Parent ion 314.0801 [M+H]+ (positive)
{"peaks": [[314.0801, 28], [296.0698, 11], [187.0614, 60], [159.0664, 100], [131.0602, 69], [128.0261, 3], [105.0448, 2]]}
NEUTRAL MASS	313.0730
FORMULA	C15H12ClN5O
GROUPS	amide, benzene ring, pyridine, aryl chloride
SMILES	O=C(Cc1nc(-c2ccccn2)n[nH]1)Nc1ccc(Cl)cc1
INSTRUMENT	Orbitrap ID-X
COLLISION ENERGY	NCE 30%
